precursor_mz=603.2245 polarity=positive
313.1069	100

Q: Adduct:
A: [2M+Na]+
Q: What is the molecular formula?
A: C14H15FN4O2
Q: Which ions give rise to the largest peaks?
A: 313.1069 C14H15FN4NaO2+
Q: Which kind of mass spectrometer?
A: Bruker timsTOF Pro 2
Q: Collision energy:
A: 40 eV
Q: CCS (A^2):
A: 241.1
